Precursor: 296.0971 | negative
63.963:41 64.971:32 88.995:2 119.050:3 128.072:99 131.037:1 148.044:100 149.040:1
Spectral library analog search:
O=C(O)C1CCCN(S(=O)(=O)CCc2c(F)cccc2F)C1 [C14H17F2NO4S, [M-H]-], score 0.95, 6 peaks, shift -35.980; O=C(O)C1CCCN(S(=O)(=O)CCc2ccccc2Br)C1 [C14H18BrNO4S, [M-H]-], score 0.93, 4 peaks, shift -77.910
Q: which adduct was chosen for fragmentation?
[M-H]-
Anyone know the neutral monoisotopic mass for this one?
297.1035
Candidate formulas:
C11H20FNO5S (-0.8 ppm), C14H19NO4S (+3.0 ppm), C12H21F2NOS2 (+3.7 ppm); 30 CHNOPSFCl formulas within 10 ppm
Identify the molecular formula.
C14H19NO4S
Exercise: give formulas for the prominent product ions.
148.044 C5H10NO2S-; 128.072 C6H10NO2-; 64.971 HO2S-; 63.963 O2S-
What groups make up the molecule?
carboxylic acid, sulfonamide, benzene ring, piperidine
Structure, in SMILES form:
O=C(O)C1CCCN(S(=O)(=O)CCc2ccccc2)C1
Instrument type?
Bruker timsTOF Pro 2
Collision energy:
40 eV
CCS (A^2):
166.2
